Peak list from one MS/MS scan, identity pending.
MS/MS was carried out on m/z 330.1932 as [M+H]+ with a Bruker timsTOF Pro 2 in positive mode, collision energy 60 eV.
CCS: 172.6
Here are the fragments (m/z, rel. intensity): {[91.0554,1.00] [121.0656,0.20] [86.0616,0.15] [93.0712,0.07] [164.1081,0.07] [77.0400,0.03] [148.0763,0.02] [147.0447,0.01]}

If [M+H]+ is correct, the neutral compound is 330.1932 - 1.0073 = 329.1859 Da.
Taking C17H23N5O2 from the 27 candidates at 10 ppm (+2.3 ppm error, RDBE 9).
Assign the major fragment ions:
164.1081 C10H14NO+, loss of C7H10N4O
121.0656 C8H9O+, loss of C9H15N5O
93.0712 C7H9+, loss of C10H15N5O2
91.0554 C7H7+, loss of C10H17N5O2; benzyl/tropylium
86.0616 C4H8NO+, loss of C13H16N4O
Fragment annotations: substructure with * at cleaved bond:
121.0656 *COc1ccccc1C*
93.0712 *Cc1ccccc1*
91.0554 *Cc1ccccc1*
86.0616 *CC(=O)N(C)C
Candidate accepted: CN(C)C(=O)COc1ccccc1CNC1CCc2ncnn2C1, C17H23N5O2.
